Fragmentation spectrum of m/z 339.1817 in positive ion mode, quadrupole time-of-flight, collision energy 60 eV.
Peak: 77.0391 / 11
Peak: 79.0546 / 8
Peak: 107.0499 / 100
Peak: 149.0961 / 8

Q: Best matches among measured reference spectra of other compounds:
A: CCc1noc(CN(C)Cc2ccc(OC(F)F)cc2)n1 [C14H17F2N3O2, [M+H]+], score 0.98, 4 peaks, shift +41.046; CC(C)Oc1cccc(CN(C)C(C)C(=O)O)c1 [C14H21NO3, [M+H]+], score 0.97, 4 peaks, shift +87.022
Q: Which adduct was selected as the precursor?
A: [M+H]+
Q: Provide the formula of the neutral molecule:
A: C19H22N4O2
Q: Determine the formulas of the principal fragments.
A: 149.0961 C10H13O+, 107.0499 C7H7O+, 79.0546 C6H7+, 77.0391 C6H5+
Q: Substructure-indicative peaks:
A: 77.0391 = phenyl
Q: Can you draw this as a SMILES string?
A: CC(C)Oc1cccc(CN(C)Cc2nc(-c3ccccn3)no2)c1
